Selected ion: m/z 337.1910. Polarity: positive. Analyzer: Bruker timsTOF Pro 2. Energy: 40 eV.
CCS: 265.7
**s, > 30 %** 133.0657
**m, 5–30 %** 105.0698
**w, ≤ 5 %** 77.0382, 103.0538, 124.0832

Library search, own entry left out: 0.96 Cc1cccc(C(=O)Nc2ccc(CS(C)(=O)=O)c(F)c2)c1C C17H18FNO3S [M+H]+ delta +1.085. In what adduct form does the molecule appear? [M+H]+. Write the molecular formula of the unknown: C21H24N2O2. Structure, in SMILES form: Cc1ccc(C(=O)NC(Cc2ccccc2)C(=O)NC2CC2)c(C)c1. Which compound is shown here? N-cyclopropyl-2-[(2,4-dimethylphenyl)formamido]-3-phenylpropanamide.
